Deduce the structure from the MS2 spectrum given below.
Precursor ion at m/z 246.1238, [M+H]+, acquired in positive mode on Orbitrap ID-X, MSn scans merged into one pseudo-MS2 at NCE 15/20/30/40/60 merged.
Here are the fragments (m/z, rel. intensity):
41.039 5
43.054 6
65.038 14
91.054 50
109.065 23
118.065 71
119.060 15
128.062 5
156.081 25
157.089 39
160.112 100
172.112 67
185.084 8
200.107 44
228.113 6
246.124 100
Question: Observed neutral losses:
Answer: H2O (water) to 228.113
Question: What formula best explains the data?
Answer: C13H15N3O2
Question: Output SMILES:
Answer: Cc1ccc(-n2nnc(C(=O)O)c2C(C)C)cc1
Question: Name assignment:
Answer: 1-(4-methylphenyl)-5-(propan-2-yl)-1H-1,2,3-triazole-4-carboxylic acid
